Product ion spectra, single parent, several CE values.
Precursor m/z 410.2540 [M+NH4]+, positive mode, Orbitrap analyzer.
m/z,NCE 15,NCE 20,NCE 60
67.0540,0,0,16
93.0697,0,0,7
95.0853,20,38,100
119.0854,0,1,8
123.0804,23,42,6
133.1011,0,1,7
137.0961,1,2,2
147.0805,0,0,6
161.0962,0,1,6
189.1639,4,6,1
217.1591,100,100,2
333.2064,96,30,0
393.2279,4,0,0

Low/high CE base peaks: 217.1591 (C15H21O+) / 95.0853 (C7H11+).
Major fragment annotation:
333.2064 C20H29O4+; 217.1591 C15H21O+; 123.0804 C8H11O+; 95.0853 C7H11+; 67.0540 C5H7+
Top-ranked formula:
C22H32O6
2D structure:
CC(=O)OC1(C)C(OC(=O)C2(C)OC2C)CCC2(C)CC(=O)C(=C(C)C)CC21
Most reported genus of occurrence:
Pluchea
